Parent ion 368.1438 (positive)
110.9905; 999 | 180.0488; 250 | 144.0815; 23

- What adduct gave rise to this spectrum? [M+H]+
- Mass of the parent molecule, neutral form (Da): 367.1354
- Proposed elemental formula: C20H21N3O2S
- Assign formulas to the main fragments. 180.0488 C9H10NOS+; 110.9905 C5H3OS+
- Moieties: amide; benzene ring; indole; pyrrolidine; thiophene
- Give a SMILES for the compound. O=C(NCCc1c[nH]c2ccccc12)C1CCCN1C(=O)c1cccs1
- Instrument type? Bruker timsTOF Pro 2
- Energy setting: 40 eV
- Collision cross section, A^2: 180.3
